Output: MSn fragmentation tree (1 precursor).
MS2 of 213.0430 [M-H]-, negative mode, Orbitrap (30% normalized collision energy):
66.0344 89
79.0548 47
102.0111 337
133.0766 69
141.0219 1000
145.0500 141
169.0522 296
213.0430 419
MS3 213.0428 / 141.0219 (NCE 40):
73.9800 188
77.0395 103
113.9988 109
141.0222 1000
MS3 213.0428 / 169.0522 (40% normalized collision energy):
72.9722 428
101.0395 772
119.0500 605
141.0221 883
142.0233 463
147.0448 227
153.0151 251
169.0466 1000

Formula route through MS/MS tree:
C9H10ClN2O2-, minus C3H4O2 gives C6H6ClN2-
1. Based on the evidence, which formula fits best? C9H11ClN2O2
2. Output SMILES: CC(C(=O)O)n1cc(Cl)c(C2CC2)n1
